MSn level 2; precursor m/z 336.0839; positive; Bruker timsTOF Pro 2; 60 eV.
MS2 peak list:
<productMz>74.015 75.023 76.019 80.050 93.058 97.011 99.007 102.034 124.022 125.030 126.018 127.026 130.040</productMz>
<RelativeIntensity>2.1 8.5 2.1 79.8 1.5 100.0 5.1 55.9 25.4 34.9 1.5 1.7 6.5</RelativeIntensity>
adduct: [M+H]+
formula: C15H17N3O2S2
name: 4-cyano-N-[2-(dimethylamino)-2-(thiophen-2-yl)ethyl]benzene-1-sulfonamide
smiles: CN(C)C(CNS(=O)(=O)c1ccc(C#N)cc1)c1cccs1
